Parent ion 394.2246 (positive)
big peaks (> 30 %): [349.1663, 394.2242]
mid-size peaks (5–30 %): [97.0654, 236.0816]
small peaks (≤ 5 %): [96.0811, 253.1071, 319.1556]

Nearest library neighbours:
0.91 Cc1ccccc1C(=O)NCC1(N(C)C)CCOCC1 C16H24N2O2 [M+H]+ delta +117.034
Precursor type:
[M+H]+
Which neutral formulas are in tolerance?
C22H27N5O2 (+2.2 ppm), C18H32FNO7 (+2.7 ppm), C18H35NO6S (-3.0 ppm), C15H32N5O5P (+8.2 ppm), C16H32FN5O3S (-9.3 ppm); 45 CHNOPSFCl formulas within 10 ppm
Formula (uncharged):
C22H27N5O2
Functional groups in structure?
amide; tertiary amine; benzene ring; pyridine; pyrazole
What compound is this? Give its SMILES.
c1ccccc1Cn1ncc2cc(C(=O)NCC3(N(C)C)CCOCC3)cnc21
Which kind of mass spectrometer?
Bruker timsTOF Pro 2
Which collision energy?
20 eV
CCS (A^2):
206.8
